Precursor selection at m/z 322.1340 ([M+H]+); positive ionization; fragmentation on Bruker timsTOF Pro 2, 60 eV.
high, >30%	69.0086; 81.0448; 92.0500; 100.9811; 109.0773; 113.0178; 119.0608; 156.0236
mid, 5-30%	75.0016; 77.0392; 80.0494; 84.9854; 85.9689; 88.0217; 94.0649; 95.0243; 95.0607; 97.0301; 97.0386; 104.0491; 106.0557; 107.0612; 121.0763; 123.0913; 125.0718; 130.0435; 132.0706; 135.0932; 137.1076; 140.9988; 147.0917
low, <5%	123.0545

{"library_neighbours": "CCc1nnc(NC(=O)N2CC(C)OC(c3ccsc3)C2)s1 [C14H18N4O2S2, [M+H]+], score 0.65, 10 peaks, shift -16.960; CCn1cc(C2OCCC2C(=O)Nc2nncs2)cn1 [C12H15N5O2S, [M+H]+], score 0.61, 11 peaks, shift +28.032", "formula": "C14H19N5O2S", "precursor_ion": "C14H20N5O2S+", "fragments": "156.0236 C5H6N3OS+; 119.0608 C7H7N2+; 113.0178 C4H5N2S+; 109.0773 C6H9N2+; 81.0448 C4H5N2+", "smiles": "CCc1nnc(NC(=O)C2CCOC2c2cnn(CC)c2)s1"}
